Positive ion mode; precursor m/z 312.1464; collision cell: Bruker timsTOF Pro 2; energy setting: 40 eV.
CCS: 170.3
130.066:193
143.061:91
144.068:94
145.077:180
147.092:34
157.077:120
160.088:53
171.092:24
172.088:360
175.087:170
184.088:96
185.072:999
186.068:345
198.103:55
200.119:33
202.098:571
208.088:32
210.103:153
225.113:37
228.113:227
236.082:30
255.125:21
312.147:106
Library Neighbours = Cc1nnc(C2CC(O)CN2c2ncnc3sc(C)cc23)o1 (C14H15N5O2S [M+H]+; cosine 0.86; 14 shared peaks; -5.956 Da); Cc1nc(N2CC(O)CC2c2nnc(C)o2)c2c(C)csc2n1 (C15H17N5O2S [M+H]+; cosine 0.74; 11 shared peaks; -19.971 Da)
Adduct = [M+H]+
Formula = C16H17N5O2
Fragments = 228.113 C13H14N3O+, 202.098 C11H12N3O+, 186.068 C10H8N3O+, 185.072 C11H9N2O+, 172.088 C10H10N3+
Smiles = Cc1nnc(C2CC(O)CN2c2ncnc3c(C)cccc23)o1
